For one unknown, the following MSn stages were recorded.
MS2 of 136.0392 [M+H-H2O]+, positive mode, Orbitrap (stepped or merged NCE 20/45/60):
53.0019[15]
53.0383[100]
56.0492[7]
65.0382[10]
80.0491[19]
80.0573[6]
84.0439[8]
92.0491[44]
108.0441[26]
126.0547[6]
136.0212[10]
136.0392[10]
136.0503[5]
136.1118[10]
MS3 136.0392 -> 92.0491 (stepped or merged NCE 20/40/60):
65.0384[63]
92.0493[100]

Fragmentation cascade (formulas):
C7H6NO2+ -(CO2)-> C6H6N+
State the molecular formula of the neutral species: C7H7NO3. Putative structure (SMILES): Cc1c[nH]cc(C(=O)O)c1=O.
